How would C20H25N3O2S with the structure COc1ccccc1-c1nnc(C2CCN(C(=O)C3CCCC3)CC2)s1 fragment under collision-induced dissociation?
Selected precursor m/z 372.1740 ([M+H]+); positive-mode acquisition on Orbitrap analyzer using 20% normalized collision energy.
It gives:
Abundant [over 30%]	372.174	276.117
Low abundance [up to 5%]	354.163	69.070
